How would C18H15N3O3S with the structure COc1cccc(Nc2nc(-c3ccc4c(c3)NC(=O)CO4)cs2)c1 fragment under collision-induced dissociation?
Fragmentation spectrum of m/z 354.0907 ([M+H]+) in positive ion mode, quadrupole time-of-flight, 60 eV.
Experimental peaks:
MAJOR [30-100%] | 173.048 144.045 121.012
MODERATE [5-30%] | 149.013 151.031 310.066 [C16H12N3O2S+] 136.022
